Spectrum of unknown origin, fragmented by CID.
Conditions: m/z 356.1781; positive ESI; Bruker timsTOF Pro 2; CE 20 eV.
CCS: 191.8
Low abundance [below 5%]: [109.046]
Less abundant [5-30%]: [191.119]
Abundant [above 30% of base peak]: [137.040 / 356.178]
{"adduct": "[M+H]+", "fragments": "137.040 C8H6FO+", "formula": "C20H22FN3O2", "rdbe": "11", "smiles": "c1ncccc1C1C(CNC(=O)c2ccc(F)cc2C)CC(=O)N1CC"}
